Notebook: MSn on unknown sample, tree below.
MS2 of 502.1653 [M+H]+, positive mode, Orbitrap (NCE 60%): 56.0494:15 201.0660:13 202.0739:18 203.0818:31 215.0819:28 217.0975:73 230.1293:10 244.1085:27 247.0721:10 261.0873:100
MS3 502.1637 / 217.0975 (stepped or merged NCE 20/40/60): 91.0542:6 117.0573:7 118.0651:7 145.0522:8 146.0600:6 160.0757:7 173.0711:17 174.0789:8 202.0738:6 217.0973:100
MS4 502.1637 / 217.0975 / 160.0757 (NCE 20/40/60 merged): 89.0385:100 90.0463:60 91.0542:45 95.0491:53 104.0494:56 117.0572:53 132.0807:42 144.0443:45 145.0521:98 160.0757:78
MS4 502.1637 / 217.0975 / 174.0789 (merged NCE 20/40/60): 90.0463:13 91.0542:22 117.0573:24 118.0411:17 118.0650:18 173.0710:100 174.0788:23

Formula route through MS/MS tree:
C24H28N3O7S+, minus C12H15NO5S gives C12H13N2O2+, minus C2H3NO gives C10H10NO+
C24H28N3O7S+, minus C12H15NO5S gives C12H13N2O2+, minus C2H3O gives C10H10N2O+
{"formula": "C24H27N3O7S", "smiles": "c1(OCC(=O)O)cc(N2CCN(S(=O)(=O)c3ccc(OC(C)C)cc3)CC2)ccc1-c1ncco1", "name": "Asapiprant"}
